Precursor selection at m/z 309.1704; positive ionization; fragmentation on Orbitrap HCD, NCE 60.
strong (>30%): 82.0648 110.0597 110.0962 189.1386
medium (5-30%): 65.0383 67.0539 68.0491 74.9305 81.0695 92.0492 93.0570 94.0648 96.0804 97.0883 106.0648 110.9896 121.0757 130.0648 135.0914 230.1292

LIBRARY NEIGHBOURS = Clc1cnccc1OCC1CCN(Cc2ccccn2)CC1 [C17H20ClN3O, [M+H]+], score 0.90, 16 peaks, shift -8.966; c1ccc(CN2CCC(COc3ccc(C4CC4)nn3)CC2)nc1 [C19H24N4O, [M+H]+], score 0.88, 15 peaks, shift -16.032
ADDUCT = [M+H]+
NEUTRAL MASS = 308.1637
CANDIDATE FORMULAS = C14H25FO6 (-1.3 ppm), C10H21F5N4O (-1.4 ppm), C18H20N4O (-1.9 ppm), C17H24O5 (+2.4 ppm), C15H29FOS2 (-4.1 ppm); 12 CHNOPSFCl formulas within 5 ppm
FORMULA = C18H20N4O
PRECURSOR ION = C18H21N4O+
GROUPS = tertiary amine, nitrile, pyridine, piperidine
SMILES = N#Cc1ccnc(OCC2CCN(Cc3cccnc3)CC2)c1
